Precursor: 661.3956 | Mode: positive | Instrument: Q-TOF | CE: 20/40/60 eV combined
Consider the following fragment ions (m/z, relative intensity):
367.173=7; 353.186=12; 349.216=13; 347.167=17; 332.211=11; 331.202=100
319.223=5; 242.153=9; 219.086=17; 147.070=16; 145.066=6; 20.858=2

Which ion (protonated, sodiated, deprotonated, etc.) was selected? [2M+H]+. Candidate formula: C19H26N2O3. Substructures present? carboxylic acid; amide; tertiary amine; benzene ring. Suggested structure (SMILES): C1CCC(N(C)CC(=O)O)CCN1C(=O)c1ccc2c(c1)CCC2.
